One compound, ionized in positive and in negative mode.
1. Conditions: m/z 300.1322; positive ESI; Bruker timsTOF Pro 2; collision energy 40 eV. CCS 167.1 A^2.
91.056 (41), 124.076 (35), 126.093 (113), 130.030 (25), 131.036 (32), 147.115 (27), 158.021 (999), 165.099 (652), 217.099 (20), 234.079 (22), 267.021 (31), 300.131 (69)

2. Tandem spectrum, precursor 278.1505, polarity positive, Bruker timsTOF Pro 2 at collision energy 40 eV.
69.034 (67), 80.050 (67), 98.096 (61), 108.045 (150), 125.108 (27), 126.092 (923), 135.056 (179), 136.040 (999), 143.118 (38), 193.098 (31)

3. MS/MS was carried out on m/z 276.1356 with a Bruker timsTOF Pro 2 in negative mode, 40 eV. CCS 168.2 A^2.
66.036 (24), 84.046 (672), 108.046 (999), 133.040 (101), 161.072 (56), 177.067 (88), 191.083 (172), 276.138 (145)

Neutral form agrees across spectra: 277.1430 from 300.1322 as [M+Na]+; 277.1432 from 278.1505 as [M+H]+; 277.1429 from 276.1356 as [M-H]-.
{"formula": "C14H19N3O3", "fragments": "from the [M+Na]+ precursor, 158.021 C7H5NNaO2+; 126.093 C7H12NO+; 124.076 C7H10NO+", "name": "6-methyl-2-oxo-N-[1-(2-oxopyrrolidin-1-yl)propan-2-yl]-1,2-dihydropyridine-3-carboxamide", "smiles": "Cc1ccc(C(=O)NC(C)CN2CCCC2=O)c(=O)[nH]1"}
